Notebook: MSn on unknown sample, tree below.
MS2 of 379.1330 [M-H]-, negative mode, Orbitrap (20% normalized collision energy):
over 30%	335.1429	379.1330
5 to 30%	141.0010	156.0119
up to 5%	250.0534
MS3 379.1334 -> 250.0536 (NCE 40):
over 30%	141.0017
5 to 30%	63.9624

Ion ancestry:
C18H23N2O5S- -(C6H11NO2)-> C12H12NO3S-
1. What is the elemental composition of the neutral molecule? C18H24N2O5S
2. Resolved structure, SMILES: C=CCC(C)NC(=O)C1CCN(S(=O)(=O)c2ccc(C(=O)O)cc2)CC1
